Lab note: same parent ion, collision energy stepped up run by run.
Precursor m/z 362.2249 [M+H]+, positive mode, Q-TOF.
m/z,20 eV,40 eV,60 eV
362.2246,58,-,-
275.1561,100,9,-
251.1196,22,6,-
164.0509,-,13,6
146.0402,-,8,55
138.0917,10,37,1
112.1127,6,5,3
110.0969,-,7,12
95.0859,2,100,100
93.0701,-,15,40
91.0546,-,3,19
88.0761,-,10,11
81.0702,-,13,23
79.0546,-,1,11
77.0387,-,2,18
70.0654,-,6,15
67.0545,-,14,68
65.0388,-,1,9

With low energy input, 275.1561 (C16H20FN2O+) is the prominent product ion; with high energy input, 95.0859 (C7H11+) is.
Annotated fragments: 275.1561 C16H20FN2O+, 251.1196 C13H16FN2O2+, 164.0509 C9H7FNO+, 146.0402 C9H5FN+, 138.0917 C8H12NO+, 110.0969 C7H12N+, 95.0859 C7H11+, 93.0701 C7H9+. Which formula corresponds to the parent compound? C20H28FN3O2. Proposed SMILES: O=C(NCC(c1ccccc1F)N1CCOCC1)N1CCC(C2CC2)C1.
